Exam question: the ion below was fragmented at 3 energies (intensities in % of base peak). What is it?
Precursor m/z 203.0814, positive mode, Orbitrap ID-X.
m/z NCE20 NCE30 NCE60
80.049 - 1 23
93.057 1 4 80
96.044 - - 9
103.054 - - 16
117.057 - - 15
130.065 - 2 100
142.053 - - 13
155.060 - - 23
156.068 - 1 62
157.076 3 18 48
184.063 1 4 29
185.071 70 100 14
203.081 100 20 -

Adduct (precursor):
[M+H]+
Elemental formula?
C11H10N2O2
Translate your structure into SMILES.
O=C(O)c1cccn1Cc1ccncc1
